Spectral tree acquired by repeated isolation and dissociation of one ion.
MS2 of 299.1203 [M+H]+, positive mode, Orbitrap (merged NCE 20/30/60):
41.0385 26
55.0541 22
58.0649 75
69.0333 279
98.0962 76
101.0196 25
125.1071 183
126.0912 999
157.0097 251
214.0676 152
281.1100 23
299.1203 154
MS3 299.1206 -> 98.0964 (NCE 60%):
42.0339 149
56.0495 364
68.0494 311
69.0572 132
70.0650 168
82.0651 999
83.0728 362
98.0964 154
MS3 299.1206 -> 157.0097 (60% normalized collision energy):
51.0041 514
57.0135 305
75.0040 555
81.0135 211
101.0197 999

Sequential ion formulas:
C14H17F2N2O3+ -(C8H5F2NO3)-> C6H12N+
C14H17F2N2O3+ -(C7H14N2O)-> C7H3F2O2+
Formula: C14H16F2N2O3
Smiles: CC(CN1CCCC1=O)NC(=O)c1c(F)ccc(O)c1F
